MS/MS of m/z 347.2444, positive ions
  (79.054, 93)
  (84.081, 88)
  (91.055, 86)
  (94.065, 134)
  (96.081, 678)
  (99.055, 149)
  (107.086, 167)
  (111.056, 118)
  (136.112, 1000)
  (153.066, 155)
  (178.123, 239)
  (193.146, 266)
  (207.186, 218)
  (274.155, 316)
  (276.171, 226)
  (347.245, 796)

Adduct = [M+H]+
Formula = C19H30N4O2
Fragments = 274.155 C15H20N3O2+, 136.112 C9H14N+, 96.081 C6H10N+
Rdbe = 7
Name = 3-(1-{[cyclopropyl(methyl)amino]methyl}-6-azaspiro[2.5]octan-6-yl)-N-(5-methyl-1,2-oxazol-3-yl)propanamide
Smiles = Cc1cc(NC(=O)CCN2CCC3(CC2)CC3CN(C)C2CC2)no1
Instrument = Bruker timsTOF Pro 2
Collision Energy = 20/40/60 eV combined
Ccs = 180.6
